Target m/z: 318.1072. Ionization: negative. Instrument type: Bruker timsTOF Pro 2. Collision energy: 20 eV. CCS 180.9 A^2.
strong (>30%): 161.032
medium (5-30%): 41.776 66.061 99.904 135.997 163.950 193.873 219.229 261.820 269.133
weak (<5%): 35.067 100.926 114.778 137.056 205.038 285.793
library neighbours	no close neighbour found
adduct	[M-H]-
formula	C13H16F3N3O3
precursor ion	C13H15F3N3O3-
smiles	COC(=O)C(C)(C)CNC(=O)Nc1ccc(C(F)(F)F)nc1
